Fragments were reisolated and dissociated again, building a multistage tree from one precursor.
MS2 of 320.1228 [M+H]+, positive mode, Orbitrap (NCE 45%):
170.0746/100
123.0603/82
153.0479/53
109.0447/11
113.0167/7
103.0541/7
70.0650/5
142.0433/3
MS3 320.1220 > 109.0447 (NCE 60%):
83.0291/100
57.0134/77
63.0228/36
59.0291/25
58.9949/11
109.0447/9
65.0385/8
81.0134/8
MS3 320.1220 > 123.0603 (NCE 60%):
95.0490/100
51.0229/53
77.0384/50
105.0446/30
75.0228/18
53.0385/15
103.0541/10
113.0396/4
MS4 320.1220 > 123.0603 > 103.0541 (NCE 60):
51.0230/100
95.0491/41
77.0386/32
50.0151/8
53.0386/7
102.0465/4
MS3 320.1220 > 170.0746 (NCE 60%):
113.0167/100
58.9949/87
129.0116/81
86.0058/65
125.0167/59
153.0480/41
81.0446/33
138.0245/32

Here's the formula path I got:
C16H19FN3OS+ -(C9H13N3OS)-> C7H6F+
C16H19FN3OS+ -(C8H11N3OS)-> C8H8F+ -(FH)-> C8H7+
C16H19FN3OS+ -(C9H7FO)-> C7H12N3S+
Top-ranked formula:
C16H18FN3OS
Give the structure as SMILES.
O=C(CCc1ccccc1F)NC1CCN(c2nccs2)C1
